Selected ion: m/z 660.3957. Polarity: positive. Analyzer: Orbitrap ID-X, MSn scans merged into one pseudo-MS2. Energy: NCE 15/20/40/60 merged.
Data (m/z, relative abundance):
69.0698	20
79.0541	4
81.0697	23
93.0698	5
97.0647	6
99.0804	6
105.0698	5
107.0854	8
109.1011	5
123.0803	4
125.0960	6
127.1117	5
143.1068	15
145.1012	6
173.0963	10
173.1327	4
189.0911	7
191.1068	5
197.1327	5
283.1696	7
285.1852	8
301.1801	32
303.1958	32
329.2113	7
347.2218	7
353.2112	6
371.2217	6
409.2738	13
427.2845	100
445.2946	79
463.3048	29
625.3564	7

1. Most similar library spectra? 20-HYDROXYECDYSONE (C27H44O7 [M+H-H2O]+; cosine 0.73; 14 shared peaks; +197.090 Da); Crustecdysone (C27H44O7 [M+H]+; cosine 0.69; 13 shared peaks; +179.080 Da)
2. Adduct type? [M+NH4]+
3. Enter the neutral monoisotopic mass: 642.3615
4. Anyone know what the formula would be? C33H54O12
5. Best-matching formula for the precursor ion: C33H58NO12+
6. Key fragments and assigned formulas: 463.3048 C27H43O6+, 445.2946 C27H41O5+, 427.2845 C27H39O4+, 303.1958 C19H27O3+, 301.1801 C19H25O3+
7. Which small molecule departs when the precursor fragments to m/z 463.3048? C6H15NO6
8. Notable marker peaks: 69.0698 = prenyl cation
9. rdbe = 7
10. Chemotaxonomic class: Lipids and lipid-like molecules > Steroids and steroid derivatives > Bile acids, alcohols and derivatives
11. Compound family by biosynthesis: Terpenoids / Steroids / Ecdysteroids
12. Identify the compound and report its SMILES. CC(C)(CCC(O)C(C)(O)C1CCC2(O)C3=CC(=O)C4CC(O)C(O)CC4(C)C3CCC12C)OC1OC(CO)C(O)C(O)C1O
